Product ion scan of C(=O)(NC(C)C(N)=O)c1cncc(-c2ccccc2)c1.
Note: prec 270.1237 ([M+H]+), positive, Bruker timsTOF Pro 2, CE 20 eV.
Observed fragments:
peak_mz    intensity
---------------------
182.061    0.08
225.103    1.00
253.098    0.03
270.124    0.31
